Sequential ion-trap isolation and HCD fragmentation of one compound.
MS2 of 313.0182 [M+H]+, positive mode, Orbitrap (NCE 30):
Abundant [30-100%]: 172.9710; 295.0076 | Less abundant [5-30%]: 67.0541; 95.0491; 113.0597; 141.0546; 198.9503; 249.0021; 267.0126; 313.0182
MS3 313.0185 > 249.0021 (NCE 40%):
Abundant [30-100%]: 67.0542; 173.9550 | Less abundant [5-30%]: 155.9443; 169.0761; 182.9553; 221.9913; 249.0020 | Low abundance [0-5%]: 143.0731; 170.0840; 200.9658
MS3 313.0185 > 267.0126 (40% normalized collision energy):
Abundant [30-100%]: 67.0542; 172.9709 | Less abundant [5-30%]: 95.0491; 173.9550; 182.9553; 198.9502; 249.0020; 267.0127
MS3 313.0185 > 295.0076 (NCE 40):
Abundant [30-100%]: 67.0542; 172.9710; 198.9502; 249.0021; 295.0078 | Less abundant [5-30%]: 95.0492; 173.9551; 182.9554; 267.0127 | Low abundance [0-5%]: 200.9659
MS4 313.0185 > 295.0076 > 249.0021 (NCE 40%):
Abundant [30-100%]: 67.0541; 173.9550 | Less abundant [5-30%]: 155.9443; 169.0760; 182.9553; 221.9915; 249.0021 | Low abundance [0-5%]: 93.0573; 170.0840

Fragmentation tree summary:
C12H14BrN2O3+ -(CH4O3)-> C11H10BrN2+
C12H14BrN2O3+ -(CH2O2)-> C11H12BrN2O+
C12H14BrN2O3+ -(H2O)-> C12H12BrN2O2+ -(CH2O2)-> C11H10BrN2+
FORMULA	C12H13BrN2O3
SMILES	O=C(O)C1CCC(C(=O)Nc2ccc(Br)cn2)C1
